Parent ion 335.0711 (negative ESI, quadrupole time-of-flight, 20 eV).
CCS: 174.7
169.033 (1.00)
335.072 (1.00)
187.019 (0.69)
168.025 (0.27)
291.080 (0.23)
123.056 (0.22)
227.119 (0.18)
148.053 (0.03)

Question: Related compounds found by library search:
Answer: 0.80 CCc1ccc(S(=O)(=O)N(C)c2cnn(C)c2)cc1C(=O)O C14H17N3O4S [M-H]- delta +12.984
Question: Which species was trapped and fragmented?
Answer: [M-H]-
Question: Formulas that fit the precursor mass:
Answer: C15H16N2O5S (+1.1 ppm), C13H18F2N2O2S2 (+1.8 ppm), C11H9F5N6O (+7.7 ppm); 102 CHNOPSFCl formulas within 10 ppm
Question: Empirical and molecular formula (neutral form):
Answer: C15H16N2O5S
Question: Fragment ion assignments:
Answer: 291.080 C14H15N2O3S-, 187.019 C6H7N2O3S-, 169.033 C8H9O2S-, 168.025 C8H8O2S-, 148.053 C9H8O2-, 123.056 C6H7N2O-
Question: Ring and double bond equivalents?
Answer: 9
Question: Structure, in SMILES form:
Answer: Cc1cc(C)c(S(=O)(=O)Nc2ccc(=O)n(C)c2)cc1C(=O)O
Question: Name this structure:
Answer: 2,4-dimethyl-5-[(1-methyl-6-oxo-1,6-dihydropyridin-3-yl)sulfamoyl]benzoic acid
